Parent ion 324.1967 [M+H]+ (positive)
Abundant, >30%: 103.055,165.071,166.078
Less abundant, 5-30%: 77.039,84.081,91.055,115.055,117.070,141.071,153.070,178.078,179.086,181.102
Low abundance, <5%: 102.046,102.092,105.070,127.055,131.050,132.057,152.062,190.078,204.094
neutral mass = 323.1885
candidate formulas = C21H25NO2 (+2.8 ppm), C13H29N3O4S (+4.8 ppm), C13H30ClN5S (-5.0 ppm), C16H26ClN5 (+5.4 ppm); 21 CHNOPSFCl formulas within 10 ppm
formula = C21H25NO2
fragments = 181.102 C14H13+, 179.086 C14H11+, 117.070 C9H9+, 115.055 C9H7+, 103.055 C8H7+, 91.055 C7H7+, 84.081 C5H10N+, 77.039 C6H5+
diagnostic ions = 91.055 = benzyl/tropylium; 84.081 = tetrahydropyridinium (piperidine type); 77.039 = phenyl
smiles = O=C(CC(Cc1ccccc1)c1ccccc1)N1CCC(O)CC1
instrument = Bruker timsTOF Pro 2
collision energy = 60 eV
ccs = 178.3
